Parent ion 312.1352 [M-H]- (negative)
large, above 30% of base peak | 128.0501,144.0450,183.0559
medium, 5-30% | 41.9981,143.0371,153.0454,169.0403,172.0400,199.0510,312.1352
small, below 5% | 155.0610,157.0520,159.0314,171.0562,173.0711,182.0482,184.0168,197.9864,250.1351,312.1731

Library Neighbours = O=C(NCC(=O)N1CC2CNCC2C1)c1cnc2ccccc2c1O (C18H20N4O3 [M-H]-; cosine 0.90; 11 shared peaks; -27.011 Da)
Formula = C17H19N3O3
Precursor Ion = C17H18N3O3-
Groups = amide; benzene ring; pyridine; pyrrolidine
Smiles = c1ccc2c(=O)c(C(=O)NCC(=O)N3CCC(C)C3)c[nH]c2c1
Instrument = Orbitrap ID-X
Collision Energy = NCE 45%
